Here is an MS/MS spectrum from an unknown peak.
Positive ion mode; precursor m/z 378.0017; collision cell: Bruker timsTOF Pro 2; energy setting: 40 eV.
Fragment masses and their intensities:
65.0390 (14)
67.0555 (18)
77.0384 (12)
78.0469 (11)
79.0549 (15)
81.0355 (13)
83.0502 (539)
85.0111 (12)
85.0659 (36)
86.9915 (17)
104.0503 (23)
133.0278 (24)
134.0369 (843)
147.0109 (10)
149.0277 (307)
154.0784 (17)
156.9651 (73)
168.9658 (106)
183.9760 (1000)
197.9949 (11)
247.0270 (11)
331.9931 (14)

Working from [M+H]+: M = 378.0017 - 1.0073 = 376.9944 Da.
Elemental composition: C13H16BrNO5S, +3.1 ppm, RDBE 6.
Fragment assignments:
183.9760 C7H7BrN+, loss of C6H10O5S
168.9658 C7H6Br+, loss of C6H11NO5S
156.9651 C6H6Br+, loss of C7H11NO5S
149.0277 C5H9O3S+, loss of C8H8BrNO2
134.0369 C8H6O2+, loss of C5H11BrNO3S
85.0659 C5H9O+, loss of C8H8BrNO4S
83.0502 C5H7O+, loss of C8H10BrNO4S
Everything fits 2-(2-bromophenyl)-2-[(oxolan-3-yl)methanesulfonamido]acetic acid, C13H16BrNO5S, SMILES C1OCCC1CS(=O)(=O)NC(C(=O)O)c1ccccc1Br.
